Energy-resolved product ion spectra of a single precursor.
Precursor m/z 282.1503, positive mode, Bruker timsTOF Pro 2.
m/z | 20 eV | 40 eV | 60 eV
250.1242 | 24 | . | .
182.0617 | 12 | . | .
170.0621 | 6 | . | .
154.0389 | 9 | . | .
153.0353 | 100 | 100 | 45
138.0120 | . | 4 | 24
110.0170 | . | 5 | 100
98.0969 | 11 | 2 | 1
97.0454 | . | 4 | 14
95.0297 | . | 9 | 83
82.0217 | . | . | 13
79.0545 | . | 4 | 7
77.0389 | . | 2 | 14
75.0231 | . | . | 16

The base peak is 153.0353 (C8H6FO2+) when the collision energy is low and 110.0170 (C6H3FO+) when it is high.
Which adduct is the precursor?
[M+H]+
Provide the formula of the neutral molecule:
C15H20FNO3
Output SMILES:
COCC1(CCNC(=O)c2cc(F)ccc2OC)CC1
Which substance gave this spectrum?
5-fluoro-2-methoxy-N-{2-[1-(methoxymethyl)cyclopropyl]ethyl}benzamide
